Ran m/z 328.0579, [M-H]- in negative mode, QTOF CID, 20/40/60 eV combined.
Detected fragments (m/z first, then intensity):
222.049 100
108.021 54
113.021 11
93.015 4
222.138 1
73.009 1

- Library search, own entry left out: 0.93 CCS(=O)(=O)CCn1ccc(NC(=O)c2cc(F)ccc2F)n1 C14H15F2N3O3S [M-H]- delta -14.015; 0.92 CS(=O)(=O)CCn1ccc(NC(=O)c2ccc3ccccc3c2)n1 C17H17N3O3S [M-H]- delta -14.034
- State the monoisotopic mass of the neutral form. 329.0646
- Which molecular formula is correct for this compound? C13H13F2N3O3S
- Assign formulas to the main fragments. 222.049 C10H6F2N3O-; 113.021 C6H3F2-
- Report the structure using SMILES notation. CS(=O)(=O)CCn1ccc(NC(=O)c2ccc(F)c(F)c2)n1
